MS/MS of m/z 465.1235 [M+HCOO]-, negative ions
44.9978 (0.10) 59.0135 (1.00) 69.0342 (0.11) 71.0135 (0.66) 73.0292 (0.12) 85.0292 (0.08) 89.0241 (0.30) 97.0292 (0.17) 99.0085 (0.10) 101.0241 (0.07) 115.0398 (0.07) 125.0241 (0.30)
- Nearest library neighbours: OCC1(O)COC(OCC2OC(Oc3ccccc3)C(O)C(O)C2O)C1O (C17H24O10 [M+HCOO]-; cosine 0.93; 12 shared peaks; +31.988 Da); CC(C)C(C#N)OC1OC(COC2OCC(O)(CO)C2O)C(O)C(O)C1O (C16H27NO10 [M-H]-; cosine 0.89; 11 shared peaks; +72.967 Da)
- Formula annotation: C17H24O12
- Elemental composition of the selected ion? C18H25O14-
- Interpreted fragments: 125.0241 C6H5O3-; 97.0292 C5H5O2-; 89.0241 C3H5O3-; 73.0292 C3H5O2-; 71.0135 C3H3O2-; 69.0342 C4H5O-; 59.0135 C2H3O2-; 44.9978 CHO2-
- Structure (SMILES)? c1(OC2OC(COC3OCC(O)(CO)C3O)C(O)C(O)C2O)c(C)occc1=O
- Instrument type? Orbitrap ID-X
- Energy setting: NCE 60
